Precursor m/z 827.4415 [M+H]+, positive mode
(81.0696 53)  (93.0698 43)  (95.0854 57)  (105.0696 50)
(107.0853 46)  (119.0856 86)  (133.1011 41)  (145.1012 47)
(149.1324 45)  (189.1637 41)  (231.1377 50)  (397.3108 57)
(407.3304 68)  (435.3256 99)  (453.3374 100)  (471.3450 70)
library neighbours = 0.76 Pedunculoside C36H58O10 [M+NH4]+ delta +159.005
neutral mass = 826.4351
formula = C42H66O16
fragments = 471.3450 C30H47O4+; 453.3374 C30H45O3+; 435.3256 C30H43O2+; 407.3304 C29H43O+; 119.0856 C9H11+
smiles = CC1(C)CCC2(C(=O)OC3OC(CO)C(O)C(O)C3O)CCC3(C)C(=CCC4C5(C)CCC(OC6OC(C(=O)O)C(O)C(O)C6O)C(CO)(CO)C5CCC43C)C2C1
instrument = Orbitrap ID-X, MSn scans merged into one pseudo-MS2
collision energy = NCE 15/20/40/60 merged
